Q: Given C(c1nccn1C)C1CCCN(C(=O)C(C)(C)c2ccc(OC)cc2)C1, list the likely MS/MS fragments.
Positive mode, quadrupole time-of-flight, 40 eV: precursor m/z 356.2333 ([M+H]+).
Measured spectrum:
109.0657 4 C7H9O+
121.0660 13 C8H9O+
149.0969 100 C10H13O+
180.1503 18 C10H18N3+
356.2346 9 C21H30N3O2+
